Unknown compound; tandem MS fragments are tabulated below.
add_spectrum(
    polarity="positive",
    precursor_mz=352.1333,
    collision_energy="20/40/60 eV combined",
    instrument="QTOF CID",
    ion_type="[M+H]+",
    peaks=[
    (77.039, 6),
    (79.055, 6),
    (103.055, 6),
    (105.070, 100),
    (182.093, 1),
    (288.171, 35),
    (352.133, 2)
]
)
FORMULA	C16H21N3O4S
SMILES	Cc1cccc(CS(=O)(=O)NCC2CCC(c3nc(C)no3)O2)c1
NAME	N-{[(2R,5S)-5-(3-methyl-1,2,4-oxadiazol-5-yl)oxolan-2-yl]methyl}-1-(3-methylphenyl)methanesulfonamide
